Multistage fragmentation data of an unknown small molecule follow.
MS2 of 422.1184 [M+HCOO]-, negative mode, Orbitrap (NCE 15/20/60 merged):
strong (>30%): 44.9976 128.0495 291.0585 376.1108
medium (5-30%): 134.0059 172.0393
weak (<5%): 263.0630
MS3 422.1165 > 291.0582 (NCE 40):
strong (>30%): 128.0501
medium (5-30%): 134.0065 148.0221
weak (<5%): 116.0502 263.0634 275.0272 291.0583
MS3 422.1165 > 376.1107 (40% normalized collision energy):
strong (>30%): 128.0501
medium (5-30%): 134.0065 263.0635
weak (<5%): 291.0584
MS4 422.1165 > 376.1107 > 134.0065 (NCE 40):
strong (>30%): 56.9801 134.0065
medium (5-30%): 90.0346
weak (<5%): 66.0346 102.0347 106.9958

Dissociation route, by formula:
C22H20N3O4S- -(C5H9NO3)-> C17H11N2OS-
C22H20N3O4S- -(CH2O2)-> C21H18N3O2S- -(C14H14N2O2)-> C7H4NS-
1. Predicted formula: C21H19N3O2S
2. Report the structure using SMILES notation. CC(C)NC(=O)Cn1cc(C(=O)c2cc3cccnc3s2)c2ccccc21
